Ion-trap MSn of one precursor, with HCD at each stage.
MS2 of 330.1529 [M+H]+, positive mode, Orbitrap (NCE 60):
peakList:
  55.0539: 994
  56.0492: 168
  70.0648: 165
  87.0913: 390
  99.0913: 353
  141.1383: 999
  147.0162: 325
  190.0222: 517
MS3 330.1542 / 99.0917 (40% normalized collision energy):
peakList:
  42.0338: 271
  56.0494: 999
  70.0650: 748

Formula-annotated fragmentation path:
C14H19F3N5O+, minus C9H8F3N3O gives C5H11N2+
FORMULA: C14H18F3N5O
SMILES: O=C(Nc1cc(C(F)(F)F)ncn1)N1CCN(C2CCC2)CC1
NAME: 4-cyclobutyl-N-[6-(trifluoromethyl)pyrimidin-4-yl]piperazine-1-carboxamide
